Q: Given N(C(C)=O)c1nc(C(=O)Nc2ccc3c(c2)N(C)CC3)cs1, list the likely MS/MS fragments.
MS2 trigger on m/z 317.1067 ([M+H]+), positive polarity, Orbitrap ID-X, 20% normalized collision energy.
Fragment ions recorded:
major [above 30% of base peak]: 187.0173; 317.1068 | moderate [5-30%]: 147.0917; 148.0995; 233.0746; 258.0699; 275.0963 | minor [below 5%]: 299.0965
